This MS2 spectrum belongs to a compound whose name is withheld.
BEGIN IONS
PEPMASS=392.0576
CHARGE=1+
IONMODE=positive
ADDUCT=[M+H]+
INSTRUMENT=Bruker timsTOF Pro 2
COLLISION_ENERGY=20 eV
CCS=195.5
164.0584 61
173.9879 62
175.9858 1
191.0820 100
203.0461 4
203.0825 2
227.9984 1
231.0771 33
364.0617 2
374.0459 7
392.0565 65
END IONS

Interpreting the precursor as [M+H]+ gives M = 392.0576 - 1.0073, i.e. 391.0503 Da.
Of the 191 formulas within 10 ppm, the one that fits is C18H15Cl2N3O3 (+3.3 ppm, RDBE 12).
Fragment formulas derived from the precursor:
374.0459 C18H14Cl2N3O2+, loss of water (H2O)
231.0771 C12H11N2O3+, loss of C6H5Cl2N
191.0820 C10H11N2O2+, loss of C8H5Cl2NO
173.9879 C7H6Cl2N+, loss of C11H10N2O3
Pretty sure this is O=C1COc2cc(NC3CCN(c4ccc(Cl)cc4Cl)C3=O)ccc2N1 - formula checks out as C18H15Cl2N3O3.
